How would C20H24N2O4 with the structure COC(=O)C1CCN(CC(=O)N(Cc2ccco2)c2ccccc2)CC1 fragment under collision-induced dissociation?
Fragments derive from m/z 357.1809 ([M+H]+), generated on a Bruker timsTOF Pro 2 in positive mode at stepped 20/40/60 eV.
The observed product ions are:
81.0335 | 33 <C5H5O+>
96.0810 | 3 <C6H10N+>
113.0600 | 23 <C6H9O2+>
156.1024 | 100 <C8H14NO2+>
275.1391 | 6 <C15H19N2O3+>
325.1545 | 2 <C19H21N2O3+>
357.1809 | 38 <C20H25N2O4+>
